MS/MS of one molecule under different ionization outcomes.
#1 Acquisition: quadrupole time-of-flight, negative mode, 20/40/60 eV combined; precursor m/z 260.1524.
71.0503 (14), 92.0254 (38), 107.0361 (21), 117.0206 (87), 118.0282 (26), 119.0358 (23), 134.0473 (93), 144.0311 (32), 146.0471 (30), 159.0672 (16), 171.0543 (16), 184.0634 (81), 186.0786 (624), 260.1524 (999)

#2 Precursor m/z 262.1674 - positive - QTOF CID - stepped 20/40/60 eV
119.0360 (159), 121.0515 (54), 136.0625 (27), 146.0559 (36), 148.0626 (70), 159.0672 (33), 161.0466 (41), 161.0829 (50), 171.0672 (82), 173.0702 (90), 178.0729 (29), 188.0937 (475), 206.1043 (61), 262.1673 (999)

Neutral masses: 261.1597 from 260.1524 as [M-H]-; 261.1601 from 262.1674 as [M+H]+.
formula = C13H19N5O
fragments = from the [M-H]- precursor, 186.0786 C9H8N5-; 184.0634 C9H6N5-; 144.0311 C6H2N5-; 134.0473 C5H4N5-; 117.0206 C5HN4-
smiles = c1nc2ncnc(N3CCC(OCC(C)C)C3)c2[nH]1
name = 6-[3-(2-methylpropoxy)pyrrolidin-1-yl]-7H-purine
